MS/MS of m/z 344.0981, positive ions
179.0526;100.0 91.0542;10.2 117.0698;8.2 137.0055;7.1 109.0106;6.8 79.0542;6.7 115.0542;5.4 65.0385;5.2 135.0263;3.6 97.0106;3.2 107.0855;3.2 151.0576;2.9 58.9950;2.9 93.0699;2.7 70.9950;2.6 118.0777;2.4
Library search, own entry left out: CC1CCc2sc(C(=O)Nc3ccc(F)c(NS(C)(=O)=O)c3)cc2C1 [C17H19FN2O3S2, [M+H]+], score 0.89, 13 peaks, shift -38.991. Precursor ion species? [M+H]+. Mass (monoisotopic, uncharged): 343.0912. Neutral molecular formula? C15H21NO4S2. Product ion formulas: 179.0526 C10H11OS+, 137.0055 C7H5OS+, 109.0106 C6H5S+. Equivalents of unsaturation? 6. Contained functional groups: amide, sulfonamide, thiophene. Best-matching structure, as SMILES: CC1CCc2sc(C(=O)NS(=O)(=O)CC3CCCO3)cc2C1. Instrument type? Orbitrap ID-X, MSn scans merged into one pseudo-MS2. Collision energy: NCE 15/20/40/60 merged.
